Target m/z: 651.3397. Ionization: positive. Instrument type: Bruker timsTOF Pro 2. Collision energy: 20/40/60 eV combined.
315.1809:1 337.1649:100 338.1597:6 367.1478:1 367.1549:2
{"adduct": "[2M+Na]+", "neutral_mass": "314.1743", "formula": "C17H22N4O2"}
